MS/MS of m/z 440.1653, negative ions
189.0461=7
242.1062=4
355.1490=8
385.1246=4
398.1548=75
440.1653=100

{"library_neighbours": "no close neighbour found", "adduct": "[M-H]-", "candidate_formulas": "C23H27N3O4S (+0.8 ppm), C11H27F4N9OS2 (+2.2 ppm), C24H20FN7O (+2.8 ppm); 93 CHNOPSFCl formulas within 5 ppm", "formula": "C23H27N3O4S", "precursor_ion": "C23H26N3O4S-", "fragments": "398.1548 C21H24N3O3S-; 355.1490 C20H23N2O2S-; 242.1062 C14H14N2O2-", "rdbe": "12", "smiles": "CCc1noc(NC(C)=O)c1-c1ccc(C)c(S(=O)(=O)Nc2c(C)cc(C)cc2C)c1", "name": "N-(3-ETHYL-4-{4-METHYL-3-[(2,4,6-TRIMETHYLPHENYL)SULFAMOYL]PHENYL}-1,2-OXAZOL-5-YL)ACETAMIDE", "instrument": "Orbitrap ID-X", "collision_energy": "NCE 20"}
